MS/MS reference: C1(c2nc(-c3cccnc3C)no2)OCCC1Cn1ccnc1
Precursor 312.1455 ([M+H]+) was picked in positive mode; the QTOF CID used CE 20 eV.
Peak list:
83.050/62 "C5H7O+"|134.069/47|134.073/200 "C7H8N3+"|146.071/612 "C8H8N3+"|146.075/86|151.085/62|160.053/48 "C8H6N3O+"|194.097/27|216.113/37 "C12H14N3O+"|244.109/552 "C13H14N3O2+"|312.145/999 "C16H18N5O2+"
CCS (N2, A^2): 173.2
